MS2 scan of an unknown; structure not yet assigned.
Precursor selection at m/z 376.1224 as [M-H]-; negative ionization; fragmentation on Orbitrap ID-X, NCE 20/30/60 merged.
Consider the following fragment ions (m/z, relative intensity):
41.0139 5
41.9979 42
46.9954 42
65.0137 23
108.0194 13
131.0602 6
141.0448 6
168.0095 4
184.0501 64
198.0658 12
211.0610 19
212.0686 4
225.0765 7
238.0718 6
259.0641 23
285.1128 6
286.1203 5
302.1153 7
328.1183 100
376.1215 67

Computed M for [M-H]-: 376.1224 + 1.0073 = 377.1297
The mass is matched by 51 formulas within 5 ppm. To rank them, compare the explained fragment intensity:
C20H19N5OS -3.6 ppm, 100%
C17H17F2N5O3 -0.7 ppm, 89%
C14H23F4NO4S +3.4 ppm, 87%
Evidence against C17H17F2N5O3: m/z 46.9954 is matched only by CH3S- from C20H19N5OS.
The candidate C20H19N5OS wins on explained fragment intensity; error -3.6 ppm, RDBE 14.
Formulas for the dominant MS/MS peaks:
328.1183 C19H14N5O-, loss of methanethiol (CH4S)
286.1203 C18H14N4-, loss of C2H4NOS
285.1128 C18H13N4-, loss of C2H5NOS
238.0718 C12H8N5O-, loss of C8H10S
225.0765 C12H9N4O-, loss of C8H9NS
141.0448 C9H5N2-, loss of C11H13N3OS
131.0602 C8H7N2-, loss of C12H11N3OS
46.9954 CH3S-, loss of C19H15N5O
41.0139 CHN2-, loss of C19H17N3OS
The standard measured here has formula C20H19N5OS and structure CSc1nn(Cc2ccccc2)c(N)c1-c1nc(-c2cccc(C)c2)no1.
